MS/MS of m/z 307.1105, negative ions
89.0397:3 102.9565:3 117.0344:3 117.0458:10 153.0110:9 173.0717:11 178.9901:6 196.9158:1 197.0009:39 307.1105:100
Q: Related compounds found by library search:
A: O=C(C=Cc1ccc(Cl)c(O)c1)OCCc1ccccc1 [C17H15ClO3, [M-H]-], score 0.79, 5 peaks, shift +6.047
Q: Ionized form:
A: [M-H]-
Q: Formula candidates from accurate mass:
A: C17H21ClO3 (-0.5 ppm), C11H22ClN4O2P (+2.9 ppm), C13H22FO5P (-3.6 ppm); 22 CHNOPSFCl formulas within 5 ppm
Q: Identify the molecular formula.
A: C17H21ClO3
Q: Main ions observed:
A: 197.0009 C9H6ClO3-, 178.9901 C9H4ClO2-, 153.0110 C8H6ClO-, 89.0397 C7H5-
Q: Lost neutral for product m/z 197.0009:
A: C8H14
Q: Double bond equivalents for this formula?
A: 7
Q: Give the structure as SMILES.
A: O=C(C=Cc1ccc(Cl)c(O)c1)OCCC1CCCCC1
Q: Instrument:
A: Orbitrap ID-X, MSn scans merged into one pseudo-MS2
Q: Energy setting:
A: NCE 20/40/60 merged
